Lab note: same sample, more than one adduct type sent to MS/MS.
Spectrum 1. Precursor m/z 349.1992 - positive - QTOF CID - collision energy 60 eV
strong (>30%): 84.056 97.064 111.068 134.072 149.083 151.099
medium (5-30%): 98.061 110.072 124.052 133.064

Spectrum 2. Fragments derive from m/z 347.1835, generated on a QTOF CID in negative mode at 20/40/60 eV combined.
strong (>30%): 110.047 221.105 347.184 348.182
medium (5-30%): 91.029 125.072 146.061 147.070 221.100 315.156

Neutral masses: 348.1919 from 349.1992 as [M+H]+, 348.1908 from 347.1835 as [M-H]-.
{"formula": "C16H24N6O3", "fragments": "from the [M-H]- precursor, 315.156 C15H19N6O2-, 221.105 C10H13N4O2-, 125.072 C6H9N2O-, 91.029 C5H3N2-", "smiles": "COC1CC(c2nc(C)n[nH]2)N(C(=O)COc2c(C)nn(C)c2C)C1"}
